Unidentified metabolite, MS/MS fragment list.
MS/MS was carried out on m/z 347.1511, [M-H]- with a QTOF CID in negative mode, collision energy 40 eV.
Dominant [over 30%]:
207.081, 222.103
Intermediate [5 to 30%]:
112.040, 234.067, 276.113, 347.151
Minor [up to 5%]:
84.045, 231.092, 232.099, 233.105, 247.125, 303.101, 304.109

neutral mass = 348.1586
fragments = 276.113 C17H14N3O-, 222.103 C14H12N3-, 112.040 C5H6NO2-
formula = C20H20N4O2
groups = amide; lactam; benzene ring; imidazole
smiles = C1(=O)CC(C(=O)Nc2ccc(-c3nc4ccccc4n3C)cc2)CN1C
